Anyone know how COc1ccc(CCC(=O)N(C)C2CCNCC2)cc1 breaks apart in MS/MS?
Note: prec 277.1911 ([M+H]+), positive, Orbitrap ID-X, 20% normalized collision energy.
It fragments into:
84.081 = 100.0 "C5H10N+"
277.191 = 70.6 "C16H25N2O2+"
115.123 = 24.0 "C6H15N2+"
194.118 = 21.1 "C11H16NO2+"
56.049 = 5.7 "C3H6N+"
121.065 = 2.8 "C8H9O+"
